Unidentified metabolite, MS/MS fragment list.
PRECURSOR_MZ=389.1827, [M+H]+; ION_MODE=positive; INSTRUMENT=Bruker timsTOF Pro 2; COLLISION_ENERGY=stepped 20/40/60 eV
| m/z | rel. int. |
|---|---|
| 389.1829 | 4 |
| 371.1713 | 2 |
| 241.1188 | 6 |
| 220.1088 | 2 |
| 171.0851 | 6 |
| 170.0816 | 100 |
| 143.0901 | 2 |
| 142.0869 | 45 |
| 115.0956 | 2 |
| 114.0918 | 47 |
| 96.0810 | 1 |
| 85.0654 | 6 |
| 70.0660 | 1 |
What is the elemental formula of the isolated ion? C19H25N4O5+
Can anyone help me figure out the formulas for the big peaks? 170.0816 C8H12NO3+, 142.0869 C7H12NO2+, 114.0918 C6H12NO+, 85.0654 C5H9O+
Composition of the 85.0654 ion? C5H9O+
Chemical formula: C19H24N4O5
Output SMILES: C(C)(NC(=O)CN1CCCCC(O)C1=O)c1nc(-c2ccccc2OC)no1
